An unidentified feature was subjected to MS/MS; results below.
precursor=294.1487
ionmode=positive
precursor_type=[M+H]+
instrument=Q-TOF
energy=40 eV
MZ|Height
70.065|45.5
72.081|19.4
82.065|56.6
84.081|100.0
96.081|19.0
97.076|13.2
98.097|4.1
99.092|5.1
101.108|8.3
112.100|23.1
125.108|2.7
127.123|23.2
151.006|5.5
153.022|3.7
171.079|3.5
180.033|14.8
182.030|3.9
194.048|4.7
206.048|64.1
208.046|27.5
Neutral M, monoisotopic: 293.1407
Precursor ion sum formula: C14H21ClN5+
Annotate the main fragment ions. 206.048 C10H9ClN3+, 127.123 C7H15N2+, 112.100 C6H12N2+, 96.081 C6H10N+, 84.081 C5H10N+, 82.065 C5H8N+, 72.081 C4H10N+, 70.065 C4H8N+
Determine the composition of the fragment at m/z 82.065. C5H8N+
Fragment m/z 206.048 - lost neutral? C4H12N2
What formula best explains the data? C14H20ClN5
Sum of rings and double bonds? 7
Structural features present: tertiary amine, aniline nitrogen, nitrile, pyridine, piperazine, aryl chloride
Propose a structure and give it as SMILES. Cc1c(Cl)cnc(NCC2CN(C)CCN2C)c1C#N
What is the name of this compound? 5-chloro-2-{[(1,4-dimethylpiperazin-2-yl)methyl]amino}-4-methylpyridine-3-carbonitrile
